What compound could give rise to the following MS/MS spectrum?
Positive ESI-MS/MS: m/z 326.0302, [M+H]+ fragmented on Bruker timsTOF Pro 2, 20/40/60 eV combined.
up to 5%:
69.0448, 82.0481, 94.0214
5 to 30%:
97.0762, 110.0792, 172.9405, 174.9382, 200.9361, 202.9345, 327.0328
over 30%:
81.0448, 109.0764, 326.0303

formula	C13H13BrFN3O
smiles	CCn1cc(CNC(=O)c2cc(F)cc(Br)c2)cn1
